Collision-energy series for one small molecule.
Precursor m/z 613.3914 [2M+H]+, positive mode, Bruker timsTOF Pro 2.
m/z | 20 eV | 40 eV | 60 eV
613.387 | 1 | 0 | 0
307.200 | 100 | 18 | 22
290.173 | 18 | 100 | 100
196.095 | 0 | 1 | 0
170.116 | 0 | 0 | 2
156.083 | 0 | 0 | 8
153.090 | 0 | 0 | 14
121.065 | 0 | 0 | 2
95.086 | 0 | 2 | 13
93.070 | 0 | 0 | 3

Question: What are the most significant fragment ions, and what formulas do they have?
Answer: 307.200 C15H26F3N2O+, 153.090 C7H12F3+, 95.086 C7H11+
Question: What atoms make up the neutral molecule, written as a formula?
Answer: C15H25F3N2O
Question: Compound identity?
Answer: 6-amino-N-[2-ethyl-2-(trifluoromethyl)butyl]bicyclo[3.2.0]heptane-3-carboxamide
Question: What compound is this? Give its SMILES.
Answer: CCC(CC)(CNC(=O)C1CC2CC(N)C2C1)C(F)(F)F
